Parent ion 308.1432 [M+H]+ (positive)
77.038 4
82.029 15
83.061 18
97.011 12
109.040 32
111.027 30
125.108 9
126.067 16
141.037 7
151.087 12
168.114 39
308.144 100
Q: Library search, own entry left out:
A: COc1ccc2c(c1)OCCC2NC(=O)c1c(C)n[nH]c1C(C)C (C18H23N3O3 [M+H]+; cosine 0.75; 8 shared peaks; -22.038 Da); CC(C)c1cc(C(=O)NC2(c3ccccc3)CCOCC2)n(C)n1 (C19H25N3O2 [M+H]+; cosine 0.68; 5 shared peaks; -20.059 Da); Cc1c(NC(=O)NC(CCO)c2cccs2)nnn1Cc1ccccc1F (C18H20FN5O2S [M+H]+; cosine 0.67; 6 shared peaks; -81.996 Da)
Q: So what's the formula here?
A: C15H21N3O2S
Q: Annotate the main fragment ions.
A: 168.114 C8H14N3O+, 126.067 C5H8N3O+, 111.027 C6H7S+, 109.040 C5H5N2O+, 83.061 C4H7N2+
Q: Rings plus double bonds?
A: 7
Q: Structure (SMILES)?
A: CC(C)c1nn(C)cc1C(=O)NC(CCO)c1cccs1
Q: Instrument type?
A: Bruker timsTOF Pro 2
Q: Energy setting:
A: 20/40/60 eV combined
Q: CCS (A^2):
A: 178.9
